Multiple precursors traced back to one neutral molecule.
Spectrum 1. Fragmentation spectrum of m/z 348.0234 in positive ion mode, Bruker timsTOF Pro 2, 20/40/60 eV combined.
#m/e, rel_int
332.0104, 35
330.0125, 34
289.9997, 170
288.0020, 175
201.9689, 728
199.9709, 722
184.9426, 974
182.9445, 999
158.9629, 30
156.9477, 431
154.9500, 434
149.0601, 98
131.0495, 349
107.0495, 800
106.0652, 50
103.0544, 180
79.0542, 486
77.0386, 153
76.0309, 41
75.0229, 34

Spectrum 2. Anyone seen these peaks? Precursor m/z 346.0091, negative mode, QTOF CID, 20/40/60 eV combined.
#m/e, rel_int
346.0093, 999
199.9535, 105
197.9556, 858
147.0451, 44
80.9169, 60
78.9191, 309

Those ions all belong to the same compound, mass 347.0161 from 348.0234 as [M+H]+, 347.0164 from 346.0091 as [M-H]-.
{"formula": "C16H14BrNO3", "fragments": "from the [M-H]- precursor, 197.9556 C7H5BrNO-; 147.0451 C9H7O2-; 78.9191 Br-", "name": "3-[(2-bromophenyl)formamido]-3-phenylpropanoic acid", "smiles": "O=C(O)CC(NC(=O)c1ccccc1Br)c1ccccc1"}
